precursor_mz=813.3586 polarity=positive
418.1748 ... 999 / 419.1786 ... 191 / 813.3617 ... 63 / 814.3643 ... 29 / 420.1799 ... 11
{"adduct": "[2M+Na]+", "formula": "C22H25N3O4", "fragments": "418.1748 C22H25N3NaO4+", "instrument": "Bruker timsTOF Pro 2", "collision_energy": "20 eV", "ccs": "286.9"}
